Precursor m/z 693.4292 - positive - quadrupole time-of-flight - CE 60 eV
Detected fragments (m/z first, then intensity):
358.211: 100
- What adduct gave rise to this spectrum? [2M+Na]+
- Neutral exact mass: 335.2209
- Deduce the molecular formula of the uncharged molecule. C18H29N3O3
